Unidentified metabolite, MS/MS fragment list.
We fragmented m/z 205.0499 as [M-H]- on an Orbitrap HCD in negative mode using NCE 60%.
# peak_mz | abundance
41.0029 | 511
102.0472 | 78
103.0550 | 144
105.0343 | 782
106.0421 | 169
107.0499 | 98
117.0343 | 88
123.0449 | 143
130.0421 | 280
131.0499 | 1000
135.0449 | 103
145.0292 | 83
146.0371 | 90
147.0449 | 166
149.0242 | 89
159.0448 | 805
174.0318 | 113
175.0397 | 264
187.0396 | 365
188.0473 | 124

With [M-H]- as the ion type, we get M = 205.0499 + 1.0073 = 206.0572.
My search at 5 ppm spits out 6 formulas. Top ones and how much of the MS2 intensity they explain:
C5H11N4O3P +1.5 ppm, 31%
C9H12F2OS -2.5 ppm, 50%
C11H10O4 -3.6 ppm, 100%
Anyone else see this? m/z 159.0448 fits C10H7O2- from C11H10O4 but nothing from C9H12F2OS.
Scoring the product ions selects C11H10O4 (mass error -3.6 ppm, RDBE 7).
My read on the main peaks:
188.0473 C11H8O3-, loss of HO
187.0396 C11H7O3-, loss of water (H2O)
175.0397 C10H7O3-, loss of formaldehyde (CH2O)
159.0448 C10H7O2-, loss of CH2O2
147.0449 C9H7O2-, loss of C2H2O2
131.0499 C9H7O-, loss of C2H2O3
130.0421 C9H6O-, loss of C2H3O3
Which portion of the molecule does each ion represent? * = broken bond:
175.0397 *c1cc2c(C)cc(O)cc2c(=O)o1
159.0448 *c1cc(C)c2cc(*)oc(=O)c2c1
Structure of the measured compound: 7-Hydroxy-3-(hydroxymethyl)-5-methylisochromen-1-one, C11H10O4, Cc1cc(O)cc2c(=O)oc(CO)cc12.
Q: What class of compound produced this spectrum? Isocoumarins and derivatives
